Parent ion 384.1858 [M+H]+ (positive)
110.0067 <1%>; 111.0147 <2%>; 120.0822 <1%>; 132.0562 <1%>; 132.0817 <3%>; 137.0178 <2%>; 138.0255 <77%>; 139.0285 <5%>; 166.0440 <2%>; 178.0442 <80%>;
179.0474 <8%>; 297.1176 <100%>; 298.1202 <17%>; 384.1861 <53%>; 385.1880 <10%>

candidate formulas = C21H31Cl2NO (+0.7 ppm), C20H25N5OS (+1.4 ppm), C16H33NO5S2 (-3.9 ppm), C12H21F4N9O (-5.2 ppm); 66 CHNOPSFCl formulas within 10 ppm
formula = C20H25N5OS
neutral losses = C4H9NO (morpholine) to 297.1176
smiles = Cn1cc(-c2csc(CNc3ccc(CCN4CCOCC4)cc3)n2)cn1
instrument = Bruker timsTOF Pro 2
collision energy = stepped 20/40/60 eV
ccs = 185.6
